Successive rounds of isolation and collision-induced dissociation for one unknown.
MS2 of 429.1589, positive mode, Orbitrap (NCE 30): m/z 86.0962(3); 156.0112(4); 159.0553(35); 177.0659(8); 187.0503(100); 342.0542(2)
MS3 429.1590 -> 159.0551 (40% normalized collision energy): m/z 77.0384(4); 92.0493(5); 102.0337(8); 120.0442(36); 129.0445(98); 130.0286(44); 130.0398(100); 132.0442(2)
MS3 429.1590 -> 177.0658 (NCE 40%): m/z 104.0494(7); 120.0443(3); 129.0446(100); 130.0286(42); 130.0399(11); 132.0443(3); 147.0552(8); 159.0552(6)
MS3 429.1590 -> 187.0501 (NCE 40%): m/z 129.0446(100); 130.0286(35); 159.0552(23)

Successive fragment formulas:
C21H25N4O4S+ -(C12H18N2O3S)-> C9H7N2O+
C21H25N4O4S+ -(C11H18N2O2S)-> C10H7N2O2+
Ionized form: [M+H]+
Composition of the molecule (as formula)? C21H24N4O4S
Can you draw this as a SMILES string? c1ccc2ncn(CC(=O)Nc3ccc(S(=O)(=O)N(C)CCCC)cc3)c(=O)c2c1
